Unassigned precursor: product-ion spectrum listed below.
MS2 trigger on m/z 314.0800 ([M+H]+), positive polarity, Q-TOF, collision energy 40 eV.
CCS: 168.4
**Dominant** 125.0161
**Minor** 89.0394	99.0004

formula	C14H16ClNO5
smiles	O=C(O)CN(Cc1ccc(Cl)cc1)C(=O)C1COCCO1
